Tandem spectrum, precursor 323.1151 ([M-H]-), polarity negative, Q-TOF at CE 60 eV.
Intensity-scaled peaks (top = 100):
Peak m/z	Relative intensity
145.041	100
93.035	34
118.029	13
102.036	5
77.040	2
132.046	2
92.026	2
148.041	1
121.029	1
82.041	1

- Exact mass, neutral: 324.1222
- Deduce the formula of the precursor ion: C17H15N4O3-
- What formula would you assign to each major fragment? 145.041 C8H5N2O-, 118.029 C7H4NO-, 102.036 C7H4N-, 93.035 C6H5O-
- Which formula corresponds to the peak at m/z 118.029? C7H4NO-
- To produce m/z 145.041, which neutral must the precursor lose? C9H10N2O2
- What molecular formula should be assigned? C17H16N4O3
- DBE: 12
- Functional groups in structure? amide, phenol, aniline nitrogen, benzene ring
- Compound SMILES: O=C(NCCNc1noc(-c2ccccc2)n1)c1ccc(O)cc1
